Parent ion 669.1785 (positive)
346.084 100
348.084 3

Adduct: [2M+Na]+
Formula: C14H17N3O4S
Instrument: Bruker timsTOF Pro 2
Collision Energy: stepped 20/40/60 eV
Ccs: 255.6
